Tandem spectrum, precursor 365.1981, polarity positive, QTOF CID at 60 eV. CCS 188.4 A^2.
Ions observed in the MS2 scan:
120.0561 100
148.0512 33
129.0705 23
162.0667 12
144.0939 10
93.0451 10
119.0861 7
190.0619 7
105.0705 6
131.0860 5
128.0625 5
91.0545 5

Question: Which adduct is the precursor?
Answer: [M+H]+
Question: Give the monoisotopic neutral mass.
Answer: 364.1899
Question: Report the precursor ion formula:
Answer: C21H25N4O2+
Question: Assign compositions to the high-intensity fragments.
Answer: 162.0667 C8H8N3O+, 148.0512 C7H6N3O+, 144.0939 C11H12+, 129.0705 C10H9+, 120.0561 C6H6N3+
Question: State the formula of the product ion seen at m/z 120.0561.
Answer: C6H6N3+
Question: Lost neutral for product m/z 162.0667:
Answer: C13H17NO
Question: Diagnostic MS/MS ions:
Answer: 91.0545 = benzyl/tropylium
Question: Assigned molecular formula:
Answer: C21H24N4O2
Question: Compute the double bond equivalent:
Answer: 12
Question: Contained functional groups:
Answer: amide, benzene ring, pyrrolidine, pyrazole
Question: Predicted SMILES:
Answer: Cc1ccc(C)c(C2CCCN2C(=O)c2nc(-c3cnn(C)c3)oc2C)c1
Question: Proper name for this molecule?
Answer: 4-[2-(2,5-dimethylphenyl)pyrrolidine-1-carbonyl]-5-methyl-2-(1-methyl-1H-pyrazol-4-yl)-1,3-oxazole
